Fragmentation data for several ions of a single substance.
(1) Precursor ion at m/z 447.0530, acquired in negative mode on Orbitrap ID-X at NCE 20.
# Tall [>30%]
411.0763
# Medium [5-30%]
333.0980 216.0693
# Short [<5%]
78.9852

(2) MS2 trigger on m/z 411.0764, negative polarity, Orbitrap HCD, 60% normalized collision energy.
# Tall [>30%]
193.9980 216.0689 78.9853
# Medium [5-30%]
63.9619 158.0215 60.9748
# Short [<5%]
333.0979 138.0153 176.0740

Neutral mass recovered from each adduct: 412.0836 from 447.0530 as [M+Cl]-, 412.0837 from 411.0764 as [M-H]-.
Q: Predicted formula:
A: C16H20ClF3N2O3S
Q: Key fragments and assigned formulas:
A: from the [M+Cl]- precursor, 411.0763 C16H19ClF3N2O3S-, 333.0980 C15H17ClF3N2O-, 216.0693 C9H14NO3S-
Q: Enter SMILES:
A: CS(=O)(=O)N(CC(=O)Nc1cc(C(F)(F)F)ccc1Cl)C1CCCCC1
